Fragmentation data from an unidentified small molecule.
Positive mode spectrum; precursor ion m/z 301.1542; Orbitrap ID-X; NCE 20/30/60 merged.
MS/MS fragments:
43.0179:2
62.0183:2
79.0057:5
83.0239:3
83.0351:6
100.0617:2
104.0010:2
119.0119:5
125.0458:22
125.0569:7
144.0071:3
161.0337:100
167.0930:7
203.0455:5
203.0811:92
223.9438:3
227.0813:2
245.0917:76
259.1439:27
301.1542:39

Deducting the [M+H]+ adduct from the precursor gives 301.1542 - 1.0073 = 300.1469 Da.
Tolerance 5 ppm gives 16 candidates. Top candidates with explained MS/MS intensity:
C12H21ClN6O +1.3 ppm, 99%
C11H21N6O2P +1.9 ppm, 99%
C12H20F4N2O2 +2.8 ppm, 85%
C10H17FN8O2 +3.6 ppm, 97%
No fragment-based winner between C12H21ClN6O and C11H21N6O2P; C12H21ClN6O is assigned (+1.3 ppm, RDBE 5).
Main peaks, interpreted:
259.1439 C10H20ClN6+, loss of ketene (C2H2O)
245.0917 C8H14ClN6O+, loss of butene (C4H8)
203.0811 C6H12ClN6+, loss of C6H10O
203.0455 C5H8ClN6O+, loss of C7H14
83.0239 C3H3N2O+, loss of C9H19ClN4
Fragment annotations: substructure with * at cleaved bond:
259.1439 *NN(CCCC)c1nc(Cl)nc(NC(C)C)n1
245.0917 *N(NC(C)=O)c1nc(Cl)nc(NC(C)C)n1
203.0811 *NN(*)c1nc(Cl)nc(NC(C)C)n1
203.0455 *Nc1nc(Cl)nc(N(*)NC(C)=O)n1
Assigned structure Clc1nc(NC(C)C)nc(N(CCCC)NC(C)=O)n1; molecular formula C12H21ClN6O.
